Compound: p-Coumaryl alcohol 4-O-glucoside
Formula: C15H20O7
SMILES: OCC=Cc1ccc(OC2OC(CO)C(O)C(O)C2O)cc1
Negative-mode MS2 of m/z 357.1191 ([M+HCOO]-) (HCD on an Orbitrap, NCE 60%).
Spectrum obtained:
# s, above 30% of base peak
44.9978 [CHO2-]
# m, 5-30%
131.0498 [C9H7O-]
# w, below 5%
130.0420 [C9H6O-],149.0605 [C9H9O2-]
